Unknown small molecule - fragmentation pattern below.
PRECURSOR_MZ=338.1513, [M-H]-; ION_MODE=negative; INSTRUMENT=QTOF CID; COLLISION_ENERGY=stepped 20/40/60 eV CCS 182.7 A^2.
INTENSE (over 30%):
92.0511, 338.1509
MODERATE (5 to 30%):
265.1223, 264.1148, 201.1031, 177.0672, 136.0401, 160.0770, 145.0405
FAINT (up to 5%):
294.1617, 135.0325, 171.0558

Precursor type [M-H]-; M(neutral) = 338.1513 + 1.0073 = 339.1586 Da.
Note: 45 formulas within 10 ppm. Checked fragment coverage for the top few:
C19H21N3O3 +0.8 ppm, 100%
C12H21N9OS -1.2 ppm, 98%
C13H22N7O2P +3.9 ppm, 100%
Tied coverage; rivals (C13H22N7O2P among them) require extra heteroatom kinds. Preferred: C19H21N3O3, +0.8 ppm, RDBE 11.
Observed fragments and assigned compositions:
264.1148 C16H14N3O-, loss of C3H6O2
201.1031 C12H13N2O-, loss of C7H7NO2
177.0672 C9H9N2O2-, loss of C10H11NO
136.0401 C7H6NO2-, loss of C12H14N2O
92.0511 C6H6N-, loss of C13H14N2O3
Cleaved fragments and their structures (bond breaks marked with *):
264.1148 *c1cccnc1CN(*)C1CCN(c2ccccc2)C1=O
201.1031 *N(CC)C1CCN(c2ccccc2)C1=O
177.0672 *N(CC)Cc1ncccc1C(=O)O
136.0401 *Cc1ncccc1C(=O)O
It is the C19H21N3O3 compound drawn as CCN(Cc1ncccc1C(=O)O)C1CCN(c2ccccc2)C1=O.
Stereochemistry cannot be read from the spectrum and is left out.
